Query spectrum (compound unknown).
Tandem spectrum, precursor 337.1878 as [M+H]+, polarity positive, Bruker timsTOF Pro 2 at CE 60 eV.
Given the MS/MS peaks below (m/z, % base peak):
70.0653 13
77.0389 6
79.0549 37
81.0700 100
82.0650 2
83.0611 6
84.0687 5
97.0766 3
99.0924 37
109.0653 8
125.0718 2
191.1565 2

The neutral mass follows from [M+H]+ as 337.1878 - 1.0073 = 336.1805 Da.
28 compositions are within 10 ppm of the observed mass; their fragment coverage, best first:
C16H24N4O4 +2.3 ppm, 100%
C14H21FN8O -5.1 ppm, 100%
C10H25N8O3P +5.4 ppm, 100%
C21H24N2O2 -9.7 ppm, 100%
C16H24N4O4 or C21H24N2O2? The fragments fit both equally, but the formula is C16H24N4O4 (+2.3 ppm, RDBE 7).
Observed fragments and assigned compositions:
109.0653 C7H9O+, loss of C9H16N4O3
99.0924 C5H11N2+, loss of C11H14N2O4
84.0687 C4H8N2+, loss of C12H17N2O4
83.0611 C4H7N2+, loss of C12H18N2O4
81.0700 C6H9+, loss of C10H16N4O4
79.0549 C6H7+, loss of C10H18N4O4
70.0653 C4H8N+, loss of C12H17N3O4
Fragment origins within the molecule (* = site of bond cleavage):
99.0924 *CN1CCN(*)CC1
84.0687 *N1CCN(*)CC1
83.0611 *N1CCN(*)CC1
81.0700 *C1(*)CCCCC1
Hence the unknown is Cc1nc(CN2CCN(C(=O)C3(C(=O)O)CCCCC3)CC2)no1, corresponding to C16H24N4O4.
